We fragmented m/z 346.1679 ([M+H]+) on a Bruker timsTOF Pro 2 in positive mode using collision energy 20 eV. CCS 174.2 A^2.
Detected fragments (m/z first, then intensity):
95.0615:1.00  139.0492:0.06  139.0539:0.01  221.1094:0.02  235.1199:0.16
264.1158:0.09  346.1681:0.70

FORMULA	C17H20FN5O2
GROUPS	lactam; urea; benzene ring; pyrazole; aryl fluoride
SMILES	Cn1cc(CNC(=O)NC2CCCN(c3cccc(F)c3)C2=O)cn1
